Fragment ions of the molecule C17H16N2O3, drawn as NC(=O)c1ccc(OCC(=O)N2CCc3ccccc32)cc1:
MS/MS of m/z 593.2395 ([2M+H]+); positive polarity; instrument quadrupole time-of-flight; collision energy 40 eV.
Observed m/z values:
> 30 %: [297.124 [C17H17N2O3+]]
5–30 %: [132.081 [C9H10N+]]
≤ 5 %: [120.081 [C8H10N+], 178.051 [C9H8NO3+], 280.096 [C17H14NO3+]]
Ion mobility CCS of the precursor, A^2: 221.5
